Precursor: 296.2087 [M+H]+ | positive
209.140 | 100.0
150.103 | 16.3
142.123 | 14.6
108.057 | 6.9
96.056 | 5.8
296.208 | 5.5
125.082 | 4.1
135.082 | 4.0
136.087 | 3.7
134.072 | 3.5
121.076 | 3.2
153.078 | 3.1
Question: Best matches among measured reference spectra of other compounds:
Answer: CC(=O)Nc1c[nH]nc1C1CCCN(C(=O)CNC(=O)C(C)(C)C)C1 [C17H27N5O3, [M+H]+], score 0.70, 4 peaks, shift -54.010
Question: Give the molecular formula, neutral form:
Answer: C14H25N5O2
Question: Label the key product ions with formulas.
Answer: 209.140 C10H17N4O+; 150.103 C8H12N3+; 142.123 C8H16NO+; 136.087 C7H10N3+; 134.072 C7H8N3+; 125.082 C5H9N4+; 108.057 C5H6N3+; 96.056 C4H6N3+
Question: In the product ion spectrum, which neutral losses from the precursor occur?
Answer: C4H9NO (morpholine) to 209.140
Question: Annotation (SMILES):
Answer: CNC(=O)Cn1cc(NCC(C)(C)N2CCOCC2)cn1
Question: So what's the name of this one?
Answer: N-methyl-2-(4-{[2-methyl-2-(morpholin-4-yl)propyl]amino}-1H-pyrazol-1-yl)acetamide
Question: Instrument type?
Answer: Bruker timsTOF Pro 2
Question: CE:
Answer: 20/40/60 eV combined
Question: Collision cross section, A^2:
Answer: 166.4
